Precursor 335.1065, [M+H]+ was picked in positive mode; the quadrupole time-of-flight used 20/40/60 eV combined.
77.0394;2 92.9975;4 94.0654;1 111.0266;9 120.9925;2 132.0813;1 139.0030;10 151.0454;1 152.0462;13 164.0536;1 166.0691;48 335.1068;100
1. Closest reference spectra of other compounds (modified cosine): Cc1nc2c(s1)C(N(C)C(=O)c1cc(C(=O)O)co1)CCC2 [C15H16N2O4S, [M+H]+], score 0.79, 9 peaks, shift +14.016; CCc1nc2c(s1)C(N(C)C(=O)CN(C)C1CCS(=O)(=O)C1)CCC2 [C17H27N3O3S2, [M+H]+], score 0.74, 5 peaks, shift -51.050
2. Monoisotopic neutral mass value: 334.0987
3. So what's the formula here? C16H18N2O4S
4. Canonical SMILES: CCc1nc2c(s1)C(N(C)C(=O)c1cc(C(=O)O)co1)CCC2
